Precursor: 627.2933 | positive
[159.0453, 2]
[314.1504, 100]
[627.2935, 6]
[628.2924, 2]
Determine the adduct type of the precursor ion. [2M+H]+
Exact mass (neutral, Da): 313.1426
Molecular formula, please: C17H19N3O3
Which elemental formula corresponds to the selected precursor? C34H39N6O6+
Fragmentation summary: 314.1504 C17H20N3O3+
Putative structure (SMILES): Cc1oc2ccccc2c1C(=O)N1CCC2C(C1)NC(=O)N2C
MS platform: Bruker timsTOF Pro 2
CE: 20 eV
Collision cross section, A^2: 243.3
